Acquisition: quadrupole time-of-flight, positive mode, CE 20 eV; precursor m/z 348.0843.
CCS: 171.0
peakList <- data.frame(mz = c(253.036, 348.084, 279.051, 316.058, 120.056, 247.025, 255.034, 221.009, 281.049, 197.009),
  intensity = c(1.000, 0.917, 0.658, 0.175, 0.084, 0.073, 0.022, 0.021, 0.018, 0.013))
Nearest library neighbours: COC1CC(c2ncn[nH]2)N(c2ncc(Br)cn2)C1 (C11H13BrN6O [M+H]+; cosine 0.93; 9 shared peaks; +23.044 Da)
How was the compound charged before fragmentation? [M+H]+
Possible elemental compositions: C13H13ClF3N5O (+2.7 ppm), C15H13F4NO4 (-3.0 ppm), C11H17F4N3OS2 (+6.1 ppm); 95 CHNOPSFCl formulas within 10 ppm
Molecular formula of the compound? C13H13ClF3N5O
Structural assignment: COC1CC(c2ncn[nH]2)N(c2ncc(C(F)(F)F)cc2Cl)C1
